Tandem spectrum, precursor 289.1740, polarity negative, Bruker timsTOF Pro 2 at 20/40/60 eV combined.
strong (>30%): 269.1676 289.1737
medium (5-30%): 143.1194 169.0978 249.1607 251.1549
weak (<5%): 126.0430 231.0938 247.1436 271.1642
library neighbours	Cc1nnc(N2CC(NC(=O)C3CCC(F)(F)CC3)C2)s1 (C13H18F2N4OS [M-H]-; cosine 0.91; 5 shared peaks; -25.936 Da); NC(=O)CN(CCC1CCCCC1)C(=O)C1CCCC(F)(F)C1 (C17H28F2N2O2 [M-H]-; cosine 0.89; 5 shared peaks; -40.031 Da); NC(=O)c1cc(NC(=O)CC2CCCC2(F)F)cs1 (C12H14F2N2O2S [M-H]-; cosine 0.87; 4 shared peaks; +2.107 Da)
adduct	[M-H]-
neutral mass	290.1806
candidate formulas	C17H26N2S (-1.4 ppm), C14H24F2N2O2 (+2.4 ppm), C14H27FN2OS (-5.3 ppm), C17H23FN2O (+6.3 ppm), C16H31ClS (-7.7 ppm); 11 CHNOPSFCl formulas within 10 ppm
formula	C14H24F2N2O2
fragments	269.1676 C14H22FN2O2-, 249.1607 C14H21N2O2-, 143.1194 C7H15N2O-
neutral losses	FH (hydrogen fluoride) to 269.1676
groups	amide
smiles	C(=O)(NC(CC)(C(N)=O)C(C)C)C1CCC(F)(F)CC1
name	2-[(4,4-difluorocyclohexyl)formamido]-2-ethyl-3-methylbutanamide
